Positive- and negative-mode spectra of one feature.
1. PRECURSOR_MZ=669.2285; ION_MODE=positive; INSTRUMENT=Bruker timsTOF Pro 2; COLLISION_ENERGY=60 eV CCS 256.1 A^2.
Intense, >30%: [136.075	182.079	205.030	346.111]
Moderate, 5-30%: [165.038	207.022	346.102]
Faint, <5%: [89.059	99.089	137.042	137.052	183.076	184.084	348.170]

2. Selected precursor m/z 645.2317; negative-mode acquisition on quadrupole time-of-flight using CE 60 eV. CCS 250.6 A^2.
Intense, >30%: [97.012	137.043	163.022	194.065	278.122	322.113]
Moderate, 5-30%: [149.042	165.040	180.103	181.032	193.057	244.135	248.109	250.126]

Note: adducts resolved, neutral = 323.1196 from 669.2285 as [2M+Na]+, 323.1195 from 645.2317 as [2M-H]-.
Formula	C16H21NO4S
Fragments	from the [2M-H]- precursor, 322.113 C16H20NO4S-, 278.122 C15H20NO2S-, 163.022 C9H7OS-, 137.043 C8H9S-, 97.012 C5H5S-
Name	2-{1-[2-(3-methylthiophen-2-yl)cyclopropyl]-N-(oxan-4-yl)formamido}acetic acid
Smiles	Cc1ccsc1C1CC1C(=O)N(CC(=O)O)C1CCOCC1
